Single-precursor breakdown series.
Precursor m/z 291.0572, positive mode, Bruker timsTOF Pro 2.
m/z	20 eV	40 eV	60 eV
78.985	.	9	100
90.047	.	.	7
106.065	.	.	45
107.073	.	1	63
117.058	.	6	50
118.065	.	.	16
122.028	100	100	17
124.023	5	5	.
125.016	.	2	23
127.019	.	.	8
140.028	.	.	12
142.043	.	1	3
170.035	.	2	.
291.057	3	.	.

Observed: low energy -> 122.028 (C3H8NO2S+) base peak; high energy -> 78.985 (CH3O2S+) base peak.
Adduct: [M+H]+
Fragments: 122.028 C3H8NO2S+, 118.065 C8H8N+, 117.058 C8H7N+, 107.073 C7H9N+, 106.065 C7H8N+, 78.985 CH3O2S+
Formula: C11H15ClN2O3S
Smiles: Cc1cc(Cl)ccc1NC(=O)CN(C)S(C)(=O)=O
